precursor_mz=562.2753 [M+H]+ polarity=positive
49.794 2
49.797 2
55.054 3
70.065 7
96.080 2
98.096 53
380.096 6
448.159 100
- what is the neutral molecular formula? C27H34F3N7O3
- Formula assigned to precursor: C27H35F3N7O3+
- Write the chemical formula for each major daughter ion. 448.159 C21H21F3N5O3+, 380.096 C16H13F3N5O3+, 98.096 C6H12N+, 70.065 C4H8N+, 55.054 C4H7+
- Ontology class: Organoheterocyclic compounds / Pyrimidodiazepines
- Annotated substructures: amide, lactam, methoxy, tertiary amine, aniline nitrogen, benzene ring, piperidine
- Molecular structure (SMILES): COc1cc(C(=O)NC2CCN(C)CC2)c(F)cc1Nc1ncc2c(n1)N(C1CCCC1)CC(F)(F)C(=O)N2C
- MS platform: Orbitrap ID-X
- Collision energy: NCE 45%
